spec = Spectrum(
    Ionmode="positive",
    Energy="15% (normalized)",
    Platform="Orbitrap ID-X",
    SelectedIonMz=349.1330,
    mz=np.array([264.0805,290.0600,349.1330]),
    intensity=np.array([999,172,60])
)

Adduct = [M+H]+
Formula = C16H20N4O3S
Groups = aniline nitrogen; sulfonamide; urea; benzene ring; pyridine
Smiles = N(c1cccc(C)c1)c1ccncc1S(=O)(=O)NC(=O)NC(C)C
Name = Torasemide
